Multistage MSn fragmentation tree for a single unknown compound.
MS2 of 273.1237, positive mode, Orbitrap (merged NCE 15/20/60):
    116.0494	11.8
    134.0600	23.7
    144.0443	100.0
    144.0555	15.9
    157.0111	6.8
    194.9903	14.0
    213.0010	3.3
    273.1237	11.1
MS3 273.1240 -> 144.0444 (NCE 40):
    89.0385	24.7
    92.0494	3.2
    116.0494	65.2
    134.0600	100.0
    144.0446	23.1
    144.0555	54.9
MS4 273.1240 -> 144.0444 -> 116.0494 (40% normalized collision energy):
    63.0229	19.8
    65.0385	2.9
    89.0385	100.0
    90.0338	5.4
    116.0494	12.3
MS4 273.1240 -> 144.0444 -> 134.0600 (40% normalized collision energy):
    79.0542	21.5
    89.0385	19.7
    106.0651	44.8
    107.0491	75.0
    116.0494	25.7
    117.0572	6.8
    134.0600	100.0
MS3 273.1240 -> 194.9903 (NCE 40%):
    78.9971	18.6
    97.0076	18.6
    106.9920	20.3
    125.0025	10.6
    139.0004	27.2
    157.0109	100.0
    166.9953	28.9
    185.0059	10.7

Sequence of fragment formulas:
C15H17N2O3+ -(C6H11NO2)-> C9H6NO+ -(CO)-> C8H6N+
{"adduct": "[M+H]+", "formula": "C15H16N2O3", "smiles": "O=C(O)CC1CCCN1C(=O)c1ccc2cc[nH]c2c1"}
